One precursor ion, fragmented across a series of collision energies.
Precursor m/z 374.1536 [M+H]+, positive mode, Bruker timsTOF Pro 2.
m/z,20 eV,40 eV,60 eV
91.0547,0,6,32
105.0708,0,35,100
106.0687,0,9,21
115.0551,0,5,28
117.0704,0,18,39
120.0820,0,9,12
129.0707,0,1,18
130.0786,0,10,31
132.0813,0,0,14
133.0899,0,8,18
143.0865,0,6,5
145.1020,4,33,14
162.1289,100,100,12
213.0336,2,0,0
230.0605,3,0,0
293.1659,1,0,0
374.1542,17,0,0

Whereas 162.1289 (C11H16N+) is the most intense fragment under gentle conditions, 105.0708 (C8H9+) prevails under harsh ones.
Note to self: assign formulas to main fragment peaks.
162.1289 C11H16N+, 145.1020 C11H13+, 133.0899 C9H11N+, 132.0813 C9H10N+, 130.0786 C10H10+, 129.0707 C10H9+, 117.0704 C9H9+, 115.0551 C9H7+
Elemental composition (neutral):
C19H23N3O3S
Enter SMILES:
O=S(N)(=O)c1ccc(CNC(=O)NCC2(c3ccccc3C)CC2)cc1
